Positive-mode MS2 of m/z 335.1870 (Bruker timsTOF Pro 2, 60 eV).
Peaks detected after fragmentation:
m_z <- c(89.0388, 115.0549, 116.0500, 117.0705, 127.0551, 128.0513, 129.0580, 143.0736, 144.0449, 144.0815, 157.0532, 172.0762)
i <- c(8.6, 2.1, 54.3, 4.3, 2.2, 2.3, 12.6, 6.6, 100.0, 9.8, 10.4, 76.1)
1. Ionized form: [M+H]+
2. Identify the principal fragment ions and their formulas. 172.0762 C11H10NO+, 144.0449 C9H6NO+, 116.0500 C8H6N+
3. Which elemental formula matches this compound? C20H22N4O
4. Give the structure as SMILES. CCn1cc(C(=O)N2CCN(c3ccccn3)CC2)c2ccccc21
